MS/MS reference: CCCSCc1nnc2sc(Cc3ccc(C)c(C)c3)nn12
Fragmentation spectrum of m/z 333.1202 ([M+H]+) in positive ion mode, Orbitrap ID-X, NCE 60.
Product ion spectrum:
medium: [119.085 [C9H11+]; 56.979 [C2HS+]]
large: [83.990]
